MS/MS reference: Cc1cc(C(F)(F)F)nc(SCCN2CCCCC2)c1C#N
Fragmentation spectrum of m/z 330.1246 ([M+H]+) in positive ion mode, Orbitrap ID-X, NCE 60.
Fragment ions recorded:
BEGIN PEAKS
pic 44.049 / 6 [C2H6N+]
pic 55.054 / 6 [C4H7+]
pic 56.049 / 9 [C3H6N+]
pic 69.070 / 14 [C5H9+]
pic 84.081 / 10 [C5H10N+]
pic 112.112 / 100 [C7H14N+]
pic 185.052 / 10
pic 187.048 / 18 [C8H6F3N2+]
pic 205.023 / 5 [C10H6FN2S+]
pic 219.020 / 7 [C8H6F3N2S+]
pic 225.029 / 32 [C10H7F2N2S+]
pic 245.036 / 78 [C10H8F3N2S+]
END PEAKS
